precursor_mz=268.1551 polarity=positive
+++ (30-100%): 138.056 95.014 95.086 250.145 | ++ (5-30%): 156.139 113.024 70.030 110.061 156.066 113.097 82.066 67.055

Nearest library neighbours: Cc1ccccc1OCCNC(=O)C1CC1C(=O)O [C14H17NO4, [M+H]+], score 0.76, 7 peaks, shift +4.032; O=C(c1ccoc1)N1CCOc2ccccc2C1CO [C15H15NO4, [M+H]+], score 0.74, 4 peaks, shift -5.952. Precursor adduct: [M+H]+. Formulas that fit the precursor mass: C14H21NO4 (+2.9 ppm), C12H23F2NOS (+3.7 ppm), C12H26FNS2 (-4.7 ppm), C9H22ClN5O2 (+6.1 ppm), C8H22N5O3P (+6.7 ppm); 13 CHNOPSFCl formulas within 10 ppm. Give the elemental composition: C14H21NO4. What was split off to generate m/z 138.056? C7H14O2. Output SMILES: O=C(O)C1CC1C(=O)N1CCOC2(CCCCC2)C1. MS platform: Bruker timsTOF Pro 2. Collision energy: 40 eV. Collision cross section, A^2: 163.0.
